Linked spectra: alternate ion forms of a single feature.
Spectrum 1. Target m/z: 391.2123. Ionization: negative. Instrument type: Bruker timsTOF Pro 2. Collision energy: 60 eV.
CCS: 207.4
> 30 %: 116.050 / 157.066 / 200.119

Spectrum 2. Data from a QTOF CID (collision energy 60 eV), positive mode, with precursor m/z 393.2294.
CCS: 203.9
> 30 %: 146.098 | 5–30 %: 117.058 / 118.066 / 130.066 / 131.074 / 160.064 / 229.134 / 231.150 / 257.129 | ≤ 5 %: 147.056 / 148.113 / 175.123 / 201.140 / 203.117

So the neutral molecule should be 392.2196 from 391.2123 as [M-H]-, 392.2221 from 393.2294 as [M+H]+.
Deduce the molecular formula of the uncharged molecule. C23H28N4O2
Key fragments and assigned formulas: from the [M+H]+ precursor, 231.150 C14H19N2O+; 229.134 C14H17N2O+; 146.098 C10H12N+; 131.074 C9H9N+; 130.066 C9H8N+
Structural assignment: CC(C(=O)Nc1ccc(N2CCCCC2)cc1C(N)=O)N1CCc2ccccc21
